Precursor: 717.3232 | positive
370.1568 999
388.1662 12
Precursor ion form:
[2M+Na]+
Candidate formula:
C18H25N3O2S
Instrument:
Bruker timsTOF Pro 2
Which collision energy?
40 eV
Collision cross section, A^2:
269.0
